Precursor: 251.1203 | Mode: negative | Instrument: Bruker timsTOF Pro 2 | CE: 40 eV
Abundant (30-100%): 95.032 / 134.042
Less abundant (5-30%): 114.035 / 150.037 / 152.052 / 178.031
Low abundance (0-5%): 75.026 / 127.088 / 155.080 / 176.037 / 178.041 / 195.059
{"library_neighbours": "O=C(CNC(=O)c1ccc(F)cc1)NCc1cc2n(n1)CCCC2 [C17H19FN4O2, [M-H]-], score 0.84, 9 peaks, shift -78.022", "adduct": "[M-H]-", "neutral_mass": "252.1274", "formula": "C13H17FN2O2", "precursor_ion": "C13H16FN2O2-", "fragments": "178.031 C9H5FNO2-, 152.052 C8H7FNO-, 150.037 C8H5FNO-, 134.042 C8H5FN-, 127.088 C6H11N2O-, 114.035 C8H4N-, 95.032 C6H4F-", "rdbe": "6", "smiles": "CC(C)(C)NC(=O)CNC(=O)c1ccc(F)cc1"}
